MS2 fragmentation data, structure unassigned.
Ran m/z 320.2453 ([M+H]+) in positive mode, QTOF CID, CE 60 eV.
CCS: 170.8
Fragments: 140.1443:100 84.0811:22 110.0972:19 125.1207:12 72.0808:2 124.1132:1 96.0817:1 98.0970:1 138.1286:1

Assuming [M+H]+, what neutral mass results? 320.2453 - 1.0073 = 319.2380 Da.
Within 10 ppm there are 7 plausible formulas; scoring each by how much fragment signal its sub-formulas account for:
C14H30FN5O2 -1.0 ppm, 100%
C17H29N5O +2.5 ppm, 100%
C15H34N3O2P -2.6 ppm, 100%
C17H37NS2 +4.0 ppm, 86%
C14H33N5OS -8.0 ppm, 100%
Equal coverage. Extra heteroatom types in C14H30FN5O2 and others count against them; C17H29N5O stands (+2.5 ppm, RDBE 6).
Sub-formulas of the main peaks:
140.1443 C9H18N+, loss of C8H12N4O
125.1207 C8H15N+, loss of C9H15N4O
110.0972 C7H12N+, loss of C10H18N4O
84.0811 C5H10N+, loss of C12H20N4O; tetrahydropyridinium (piperidine type)
Candidate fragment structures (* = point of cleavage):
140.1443 *C(C(C)C)N1CCCCC1
84.0811 *N1CCCCC1
Answer: N-[2-(3-cyclopropyl-4H-1,2,4-triazol-4-yl)ethyl]-3-methyl-2-(piperidin-1-yl)butanamide; C17H29N5O; CC(C)C(C(=O)NCCn1cnnc1C1CC1)N1CCCCC1
